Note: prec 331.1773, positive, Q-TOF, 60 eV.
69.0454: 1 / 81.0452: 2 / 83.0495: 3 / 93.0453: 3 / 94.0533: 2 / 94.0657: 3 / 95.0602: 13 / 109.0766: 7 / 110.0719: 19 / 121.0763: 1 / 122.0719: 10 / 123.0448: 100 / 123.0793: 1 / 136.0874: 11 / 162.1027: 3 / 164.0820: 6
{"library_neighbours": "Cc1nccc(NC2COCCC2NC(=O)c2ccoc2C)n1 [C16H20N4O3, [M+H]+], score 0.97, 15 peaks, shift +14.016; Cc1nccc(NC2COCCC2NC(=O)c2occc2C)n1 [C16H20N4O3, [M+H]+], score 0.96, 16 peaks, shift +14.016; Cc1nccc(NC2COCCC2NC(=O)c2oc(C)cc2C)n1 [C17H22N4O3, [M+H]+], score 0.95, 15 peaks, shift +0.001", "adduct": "[M+H]+", "candidate_formulas": "C11H28Cl2N6O (-0.4 ppm), C14H29ClF2N2S (-2.4 ppm), C17H22N4O3 (+2.5 ppm), C9H27ClN8OS (-5.1 ppm); 39 CHNOPSFCl formulas within 10 ppm", "formula": "C17H22N4O3", "groups": "amide, furan, pyrimidine", "smiles": "Cc1nccc(NC2COCCC2NC(=O)c2c(C)coc2C)n1", "name": "2,4-dimethyl-N-[(3S,4S)-3-[(2-methylpyrimidin-4-yl)amino]oxan-4-yl]furan-3-carboxamide"}
